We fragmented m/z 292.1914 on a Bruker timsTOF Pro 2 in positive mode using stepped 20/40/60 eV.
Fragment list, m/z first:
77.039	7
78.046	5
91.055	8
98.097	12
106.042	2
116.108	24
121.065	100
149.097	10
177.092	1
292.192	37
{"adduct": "[M+H]+", "neutral_mass": "291.1834", "fragments": "149.097 C10H13O+, 121.065 C8H9O+, 116.108 C6H14NO+, 98.097 C6H12N+, 91.055 C7H7+, 78.046 C6H6+, 77.039 C6H5+", "formula": "C17H25NO3", "rdbe": "6", "groups": "amide, alcohol, methoxy, benzene ring, piperidine", "smiles": "COc1ccc(CC(C)C(=O)N2CCC(O)CC2C)cc1", "name": "rac-1-[(2R,4R)-4-hydroxy-2-methylpiperidin-1-yl]-3-(4-methoxyphenyl)-2-methylpropan-1-one"}
